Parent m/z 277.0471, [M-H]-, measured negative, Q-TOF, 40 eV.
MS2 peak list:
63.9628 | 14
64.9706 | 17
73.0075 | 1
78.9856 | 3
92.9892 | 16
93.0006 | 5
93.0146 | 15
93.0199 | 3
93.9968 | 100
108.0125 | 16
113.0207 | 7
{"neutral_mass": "278.0537", "fragments": "113.0207 C6H3F2-; 108.0125 C2H6NO2S-; 93.9968 CH4NO2S-; 93.0146 C6H2F-; 93.0006 C2H5O2S-; 92.9892 CH3NO2S-; 64.9706 HO2S-; 63.9628 O2S-", "formula": "C10H12F2N2O3S", "rdbe": "5", "groups": "amide, sulfonamide, benzene ring, aryl fluoride", "name": "2,4-difluoro-N-[2-(methylsulfamoyl)ethyl]benzamide", "smiles": "CNS(=O)(=O)CCNC(=O)c1ccc(F)cc1F"}
